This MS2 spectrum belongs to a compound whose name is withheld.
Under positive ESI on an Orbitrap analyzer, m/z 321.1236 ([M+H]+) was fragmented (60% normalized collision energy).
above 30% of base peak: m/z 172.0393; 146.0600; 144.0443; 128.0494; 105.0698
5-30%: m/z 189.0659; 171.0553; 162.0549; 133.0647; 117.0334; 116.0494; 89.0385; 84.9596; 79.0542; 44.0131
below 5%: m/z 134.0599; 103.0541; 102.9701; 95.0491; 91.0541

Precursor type [M+H]+; M(neutral) = 321.1236 - 1.0073 = 320.1163 Da.
Candidate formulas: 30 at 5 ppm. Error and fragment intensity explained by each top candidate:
C19H16N2O3 +0.7 ppm, 97%
C16H17FN2O4 -2.8 ppm, 97%
C13H17N6O2P +3.9 ppm, 97%
Tied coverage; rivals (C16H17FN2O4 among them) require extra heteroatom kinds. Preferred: C19H16N2O3, +0.7 ppm, RDBE 13.
Peak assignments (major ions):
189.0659 C10H9N2O2+, loss of C9H8O
172.0393 C10H6NO2+, loss of C9H11NO
162.0549 C9H8NO2+, loss of C10H9NO
146.0600 C9H8NO+, loss of C10H9NO2
144.0443 C9H6NO+, loss of C10H11NO2
133.0647 C9H9O+, loss of C10H8N2O2
128.0494 C9H6N+, loss of C10H11NO3
105.0698 C8H9+, loss of C11H8N2O3
89.0385 C7H5+, loss of C12H12N2O3
Each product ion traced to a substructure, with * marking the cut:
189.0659 *NC(=O)c1c[nH]c(=O)c2ccccc12
172.0393 *C(=O)c1c[nH]c(=O)c2ccccc12
162.0549 *C(=O)NC1c2ccccc2OC1*
144.0443 *c1c[nH]c(=O)c2ccccc12
Conclusion: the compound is CC1Oc2ccccc2C1NC(=O)c1c[nH]c(=O)c2ccccc12, formula C19H16N2O3.
WARNING: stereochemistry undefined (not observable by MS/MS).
